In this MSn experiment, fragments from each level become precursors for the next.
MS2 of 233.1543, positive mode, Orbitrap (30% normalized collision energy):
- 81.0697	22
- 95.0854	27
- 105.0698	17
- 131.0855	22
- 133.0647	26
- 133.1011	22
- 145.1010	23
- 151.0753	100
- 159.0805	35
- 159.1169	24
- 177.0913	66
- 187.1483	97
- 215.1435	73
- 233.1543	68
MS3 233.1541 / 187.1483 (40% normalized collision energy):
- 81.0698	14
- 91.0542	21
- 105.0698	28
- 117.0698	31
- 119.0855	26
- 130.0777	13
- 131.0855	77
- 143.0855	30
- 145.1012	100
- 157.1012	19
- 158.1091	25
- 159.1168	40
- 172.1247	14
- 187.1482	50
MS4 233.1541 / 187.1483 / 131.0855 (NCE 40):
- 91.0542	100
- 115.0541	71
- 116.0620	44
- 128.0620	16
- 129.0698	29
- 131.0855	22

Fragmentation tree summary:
C15H21O2+, minus CH2O2 gives C14H19+, minus C4H8 gives C10H11+
ADDUCT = [M+H]+
FORMULA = C15H20O2
CLASS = Lipids and lipid-like molecules > Prenol lipids > Terpene lactones
NP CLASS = Terpenoids > Sesquiterpenoids
SMILES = C=C1CCCC2(C)CC3OC(=O)C(C)=C3CC12
NAME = Atractylenolide II
